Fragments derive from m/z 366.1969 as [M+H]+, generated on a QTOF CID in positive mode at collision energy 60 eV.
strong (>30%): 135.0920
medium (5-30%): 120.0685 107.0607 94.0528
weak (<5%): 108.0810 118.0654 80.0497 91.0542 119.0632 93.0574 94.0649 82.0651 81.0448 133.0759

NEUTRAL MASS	365.1885
PRECURSOR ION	C17H28N5O2S+
FRAGMENTS	135.0920 C8H11N2+, 120.0685 C7H8N2+, 118.0654 C8H8N+, 108.0810 C7H10N+, 107.0607 C6H7N2+, 94.0528 C5H6N2+
FORMULA	C17H27N5O2S
RDBE	7
GROUPS	sulfonamide; imidazole; pyrazole
SMILES	CCc1nn(C)c(CC)c1S(=O)(=O)N(C)Cc1cn2c(n1)CCCC2
